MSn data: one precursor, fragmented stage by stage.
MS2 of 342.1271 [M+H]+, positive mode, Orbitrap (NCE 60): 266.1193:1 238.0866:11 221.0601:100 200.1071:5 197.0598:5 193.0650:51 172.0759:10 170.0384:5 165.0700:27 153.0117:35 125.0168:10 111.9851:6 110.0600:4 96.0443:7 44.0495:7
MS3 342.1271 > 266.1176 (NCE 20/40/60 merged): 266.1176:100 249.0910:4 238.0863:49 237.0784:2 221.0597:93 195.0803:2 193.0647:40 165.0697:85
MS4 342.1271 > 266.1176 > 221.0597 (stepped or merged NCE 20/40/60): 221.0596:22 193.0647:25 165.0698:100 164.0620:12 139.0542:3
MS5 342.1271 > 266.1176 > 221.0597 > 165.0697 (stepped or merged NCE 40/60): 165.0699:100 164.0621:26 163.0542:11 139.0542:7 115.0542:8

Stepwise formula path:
C18H20N3O2S+ -(CH4N2S)-> C17H16NO2+ -(C2H7N)-> C15H9O2+ -(C2O2)-> C13H9+
1. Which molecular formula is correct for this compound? C18H19N3O2S
2. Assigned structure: N1C(=S)NC(C)=C(C(N)=O)C1c1c(OCC)ccc2ccccc12
3. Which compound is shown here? 4-(2-ethoxy-1-naphthyl)-6-methyl-2-thioxo-1,2,3,4-tetrahydro-5-pyrimidinecarboxamide
